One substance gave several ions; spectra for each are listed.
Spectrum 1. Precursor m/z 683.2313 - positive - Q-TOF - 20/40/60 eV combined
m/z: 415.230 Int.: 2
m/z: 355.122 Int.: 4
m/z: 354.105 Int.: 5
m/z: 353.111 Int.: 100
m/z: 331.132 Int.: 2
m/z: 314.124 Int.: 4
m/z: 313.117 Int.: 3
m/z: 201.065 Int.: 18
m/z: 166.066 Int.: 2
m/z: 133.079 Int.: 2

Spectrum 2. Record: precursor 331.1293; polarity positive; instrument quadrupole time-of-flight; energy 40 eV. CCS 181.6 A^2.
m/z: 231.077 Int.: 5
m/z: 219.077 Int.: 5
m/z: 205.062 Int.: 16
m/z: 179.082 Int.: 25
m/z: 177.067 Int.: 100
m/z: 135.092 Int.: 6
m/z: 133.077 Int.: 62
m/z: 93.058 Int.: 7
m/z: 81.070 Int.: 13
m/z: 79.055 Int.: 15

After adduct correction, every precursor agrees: 330.1210 from 683.2313 as [2M+Na]+; 330.1220 from 331.1293 as [M+H]+.
Q: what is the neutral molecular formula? C17H18N2O5
Can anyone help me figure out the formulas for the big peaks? from the [M+H]+ precursor, 205.062 C10H9N2O3+; 179.082 C9H11N2O2+; 177.067 C9H9N2O2+; 133.077 C8H9N2+; 79.055 C6H7+
Proposed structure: C1C=CCC(C(=O)Nc2ccc(N3CCOC3=O)cc2)C1C(=O)O
